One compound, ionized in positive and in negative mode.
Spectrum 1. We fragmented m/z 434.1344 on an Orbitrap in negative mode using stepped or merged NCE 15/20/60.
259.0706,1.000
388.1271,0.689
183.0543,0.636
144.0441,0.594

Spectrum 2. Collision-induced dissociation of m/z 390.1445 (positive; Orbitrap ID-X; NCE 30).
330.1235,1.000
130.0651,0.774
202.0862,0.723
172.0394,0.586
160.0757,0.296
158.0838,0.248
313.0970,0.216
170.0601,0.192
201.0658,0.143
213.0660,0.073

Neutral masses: 389.1362 from 434.1344 as [M+HCOO]-; 389.1372 from 390.1445 as [M+H]+.
1. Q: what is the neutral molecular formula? C22H19N3O4
2. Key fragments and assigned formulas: from the [M+H]+ precursor, 330.1235 C20H16N3O2+; 202.0862 C12H12NO2+; 172.0394 C10H6NO2+; 160.0757 C10H10NO+; 130.0651 C9H8N+
3. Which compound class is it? Organic acids and derivatives > Carboxylic acids and derivatives
4. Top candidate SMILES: c1(=O)cc(C(=O)NC(Cc2c[nH]c3ccccc23)C(=O)OC)c2ccccc2[nH]1
